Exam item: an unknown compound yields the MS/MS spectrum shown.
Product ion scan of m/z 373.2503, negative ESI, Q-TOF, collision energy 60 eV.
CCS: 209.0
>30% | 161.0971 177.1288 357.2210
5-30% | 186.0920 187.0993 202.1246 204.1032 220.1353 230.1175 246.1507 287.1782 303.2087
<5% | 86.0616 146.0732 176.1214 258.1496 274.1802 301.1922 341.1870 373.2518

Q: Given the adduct [M-H]-, what is the neutral mass? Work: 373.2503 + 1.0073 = 374.2576 Da.
Within 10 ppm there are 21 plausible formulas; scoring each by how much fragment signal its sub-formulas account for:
C15H34N8OS -0.1 ppm, 88%
C22H34N2O3 +1.7 ppm, 99%
C16H35N6O2P +4.4 ppm, 81%
With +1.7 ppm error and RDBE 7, C22H34N2O3 fits the fragments better than the alternatives.
Fragment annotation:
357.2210 C21H29N2O3-, loss of CH4
246.1507 C15H20NO2-, loss of C7H13NO
202.1246 C13H16NO-, loss of C9H17NO2
177.1288 C12H17O-, loss of C10H16N2O2
161.0971 C11H13O-, loss of C11H20N2O2
This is 2-hydroxy-N-[1-(2-methylpropanoyl)piperidin-4-yl]-3,5-bis(propan-2-yl)benzamide (C22H34N2O3): CC(C)C(=O)N1CCC(NC(=O)c2cc(C(C)C)cc(C(C)C)c2O)CC1
